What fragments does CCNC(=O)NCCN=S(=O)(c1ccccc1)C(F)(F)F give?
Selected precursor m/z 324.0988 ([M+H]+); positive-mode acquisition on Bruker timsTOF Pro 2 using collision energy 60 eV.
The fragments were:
strong (>30%): 97.0112 115.0871 125.0062
medium (5-30%): 77.0393 78.0471 91.0549 93.0579 106.0657 109.0110 136.0215
CCS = 164.6
